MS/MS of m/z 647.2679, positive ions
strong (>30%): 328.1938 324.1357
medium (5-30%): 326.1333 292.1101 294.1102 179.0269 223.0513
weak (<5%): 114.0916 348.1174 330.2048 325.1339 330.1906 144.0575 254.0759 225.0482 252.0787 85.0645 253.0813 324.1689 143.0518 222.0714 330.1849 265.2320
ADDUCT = [2M+H]+
FORMULA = C17H22ClNO3
SMILES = COCC1(C)CN(C(=O)C2CC2c2cccc(Cl)c2)CCO1
NAME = rac-4-[(1R,2R)-2-(3-chlorophenyl)cyclopropanecarbonyl]-2-(methoxymethyl)-2-methylmorpholine
INSTRUMENT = Bruker timsTOF Pro 2
COLLISION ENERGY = 20/40/60 eV combined
CCS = 246.7
